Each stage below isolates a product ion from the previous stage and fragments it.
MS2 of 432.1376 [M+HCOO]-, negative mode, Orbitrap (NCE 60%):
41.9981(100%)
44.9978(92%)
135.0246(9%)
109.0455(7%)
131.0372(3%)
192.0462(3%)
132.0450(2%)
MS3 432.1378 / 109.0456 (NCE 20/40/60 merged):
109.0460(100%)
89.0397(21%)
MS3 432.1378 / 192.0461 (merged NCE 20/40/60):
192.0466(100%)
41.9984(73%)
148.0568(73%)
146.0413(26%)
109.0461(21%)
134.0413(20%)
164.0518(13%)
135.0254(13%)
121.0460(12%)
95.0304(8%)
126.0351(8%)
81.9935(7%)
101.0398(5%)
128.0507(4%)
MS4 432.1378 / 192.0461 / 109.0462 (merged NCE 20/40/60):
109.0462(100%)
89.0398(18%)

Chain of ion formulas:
C21H20F2N3O5-, minus C14H14FN3O5 gives C7H6F-
C21H20F2N3O5-, minus C11H13FN2O3 gives C10H7FNO2-, minus C3HNO2 gives C7H6F-
Formula: C20H19F2N3O3
Smiles: O=C(Cc1cccc(F)c1)NCC(=O)N1CCNC(=O)C1c1ccccc1F
